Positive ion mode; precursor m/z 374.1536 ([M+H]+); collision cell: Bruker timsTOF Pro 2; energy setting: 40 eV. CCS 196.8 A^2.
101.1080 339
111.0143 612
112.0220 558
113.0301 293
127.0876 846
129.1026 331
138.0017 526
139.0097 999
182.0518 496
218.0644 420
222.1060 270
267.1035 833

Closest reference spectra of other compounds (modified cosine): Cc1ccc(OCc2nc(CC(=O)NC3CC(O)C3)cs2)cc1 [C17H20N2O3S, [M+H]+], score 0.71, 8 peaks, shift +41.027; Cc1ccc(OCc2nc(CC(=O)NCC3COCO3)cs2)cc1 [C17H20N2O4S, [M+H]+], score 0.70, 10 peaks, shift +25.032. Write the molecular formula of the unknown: C19H23N3O3S. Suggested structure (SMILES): CCC1C(=O)NCCN1C(=O)Cc1csc(COc2ccc(C)cc2)n1.
